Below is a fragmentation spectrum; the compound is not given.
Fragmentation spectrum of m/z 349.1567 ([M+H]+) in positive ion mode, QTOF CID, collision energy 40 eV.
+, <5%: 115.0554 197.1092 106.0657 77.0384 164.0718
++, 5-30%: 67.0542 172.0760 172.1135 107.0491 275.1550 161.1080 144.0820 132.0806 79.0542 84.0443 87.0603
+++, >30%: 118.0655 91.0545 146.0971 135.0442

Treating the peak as [M+H]+ leaves a neutral of 349.1567 - 1.0073 = 348.1494 Da.
Taking C18H21FN2O4 from the 69 candidates at 10 ppm (+2.6 ppm error, RDBE 9).
Peak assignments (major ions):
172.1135 C9H15FNO+, loss of C9H7NO3
172.0760 C11H10NO+, loss of C7H12FNO3
146.0971 C7H13FNO+, loss of C11H9NO3
135.0442 C8H7O2+, loss of C10H15FN2O2
118.0655 C8H8N+, loss of C10H14FNO4
91.0545 C7H7+, loss of C11H15FN2O4; benzyl/tropylium
67.0542 C5H7+, loss of C13H15FN2O4
Verdict: 2-{3-[1-(fluoromethyl)cyclobutaneamido]-2-oxopyrrolidin-1-yl}-2-phenylacetic acid, formula C18H21FN2O4, SMILES O=C(O)C(c1ccccc1)N1CCC(NC(=O)C2(CF)CCC2)C1=O.
